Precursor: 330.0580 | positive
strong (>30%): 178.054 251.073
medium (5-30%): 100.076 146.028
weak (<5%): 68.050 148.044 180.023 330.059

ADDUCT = [M+H]+
NEUTRAL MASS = 329.0504
FORMULA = C12H15N3O4S2
GROUPS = methoxy; sulfonamide; pyrrolidine; thiophene
SMILES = COC1CC(c2nc(-c3cccs3)no2)N(S(C)(=O)=O)C1
INSTRUMENT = Bruker timsTOF Pro 2
COLLISION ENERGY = 20 eV
CCS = 245.2
